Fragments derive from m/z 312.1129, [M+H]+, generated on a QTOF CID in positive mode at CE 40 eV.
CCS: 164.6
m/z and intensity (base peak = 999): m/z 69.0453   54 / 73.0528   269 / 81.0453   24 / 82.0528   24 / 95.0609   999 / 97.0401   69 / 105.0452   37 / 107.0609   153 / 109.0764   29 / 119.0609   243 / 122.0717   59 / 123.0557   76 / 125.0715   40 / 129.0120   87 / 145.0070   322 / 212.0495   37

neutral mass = 311.1052
precursor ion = C12H18N5O3S+
fragments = 145.0070 C4H5N2O2S+; 119.0609 C7H7N2+; 95.0609 C5H7N2+
formula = C12H17N5O3S
rdbe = 7
groups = methoxy; sulfonamide; pyrrolidine; imidazole; pyrazole
name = 5-{[(4R)-2-(1H-imidazol-2-yl)-4-methoxypyrrolidin-1-yl]sulfonyl}-1-methyl-1H-pyrazole
smiles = COC1CC(c2ncc[nH]2)N(S(=O)(=O)c2ccnn2C)C1
